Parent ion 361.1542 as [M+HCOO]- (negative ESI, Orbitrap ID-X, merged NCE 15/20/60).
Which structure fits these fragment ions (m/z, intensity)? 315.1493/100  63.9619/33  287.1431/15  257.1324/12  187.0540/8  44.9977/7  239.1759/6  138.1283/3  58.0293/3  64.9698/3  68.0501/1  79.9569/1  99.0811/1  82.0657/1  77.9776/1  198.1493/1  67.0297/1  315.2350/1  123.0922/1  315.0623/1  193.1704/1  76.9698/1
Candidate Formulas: C14H17FN8 (-0.1 ppm), C13H24N4O3S (-2.9 ppm), C11H23F3N4OS (+4.8 ppm); 17 CHNOPSFCl formulas within 5 ppm
Formula: C13H24N4O3S
Smiles: CCC(CC)C1CC(NS(=O)(=O)c2cn(C)nn2)CCO1
